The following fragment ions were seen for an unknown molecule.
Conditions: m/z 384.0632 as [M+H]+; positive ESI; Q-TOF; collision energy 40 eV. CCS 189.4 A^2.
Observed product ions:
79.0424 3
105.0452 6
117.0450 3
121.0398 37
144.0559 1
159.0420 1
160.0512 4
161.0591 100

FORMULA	C16H12F3N3O3S
SMILES	Cc1ccc(S(=O)(=O)Nc2cc(-c3cccnc3)on2)cc1C(F)(F)F
